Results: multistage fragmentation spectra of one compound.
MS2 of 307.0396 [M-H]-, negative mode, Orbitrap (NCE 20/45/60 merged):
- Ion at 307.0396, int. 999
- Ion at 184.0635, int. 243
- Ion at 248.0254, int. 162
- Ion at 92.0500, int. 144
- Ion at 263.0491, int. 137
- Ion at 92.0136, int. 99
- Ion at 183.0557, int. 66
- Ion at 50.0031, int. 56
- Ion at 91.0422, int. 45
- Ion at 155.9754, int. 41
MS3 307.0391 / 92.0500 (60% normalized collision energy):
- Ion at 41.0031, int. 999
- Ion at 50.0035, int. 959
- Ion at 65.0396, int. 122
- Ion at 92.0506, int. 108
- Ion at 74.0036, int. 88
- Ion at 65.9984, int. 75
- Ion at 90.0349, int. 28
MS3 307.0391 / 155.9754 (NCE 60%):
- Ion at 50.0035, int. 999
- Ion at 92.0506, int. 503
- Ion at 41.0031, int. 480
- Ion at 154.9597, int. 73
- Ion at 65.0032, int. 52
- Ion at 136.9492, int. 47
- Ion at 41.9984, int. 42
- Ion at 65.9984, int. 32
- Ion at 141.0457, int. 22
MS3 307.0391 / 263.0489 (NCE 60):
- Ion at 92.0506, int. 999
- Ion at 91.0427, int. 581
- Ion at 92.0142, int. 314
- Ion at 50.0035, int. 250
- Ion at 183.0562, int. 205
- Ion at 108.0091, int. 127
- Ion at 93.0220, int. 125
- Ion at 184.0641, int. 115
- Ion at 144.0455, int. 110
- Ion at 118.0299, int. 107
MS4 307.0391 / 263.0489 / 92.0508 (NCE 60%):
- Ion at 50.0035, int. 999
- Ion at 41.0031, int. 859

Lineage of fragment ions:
C13H11N2O5S-, minus C7H5NO5S gives C6H6N-
C13H11N2O5S-, minus C8H9NO2 gives C5H2NO3S-
C13H11N2O5S-, minus CO2 gives C12H11N2O3S-, minus C6H5NO3S gives C6H6N-
From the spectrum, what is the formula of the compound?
C13H12N2O5S
Proposed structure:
COc1ccc(S(=O)(=O)Nc2ccc(C(=O)O)cc2)cn1
